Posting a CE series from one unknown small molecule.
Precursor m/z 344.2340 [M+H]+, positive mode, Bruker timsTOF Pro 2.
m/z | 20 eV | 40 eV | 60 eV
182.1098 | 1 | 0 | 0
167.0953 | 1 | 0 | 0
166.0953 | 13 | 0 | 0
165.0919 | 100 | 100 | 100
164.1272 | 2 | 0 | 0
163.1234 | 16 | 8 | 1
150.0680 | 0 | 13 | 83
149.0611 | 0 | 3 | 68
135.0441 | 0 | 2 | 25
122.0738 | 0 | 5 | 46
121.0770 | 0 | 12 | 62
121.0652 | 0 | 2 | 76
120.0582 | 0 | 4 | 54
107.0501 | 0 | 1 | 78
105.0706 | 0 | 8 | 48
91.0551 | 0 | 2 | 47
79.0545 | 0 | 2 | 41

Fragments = 165.0919 C10H13O2+, 163.1234 C10H15N2+, 149.0611 C9H9O2+, 135.0441 C8H7O2+, 121.0770 C7H9N2+, 121.0652 C8H9O+, 107.0501 C7H7O+, 105.0706 C8H9+
Formula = C20H29N3O2
Smiles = COc1ccc(CNC2CCCc3cnn(C(C)C)c32)c(C)c1OC
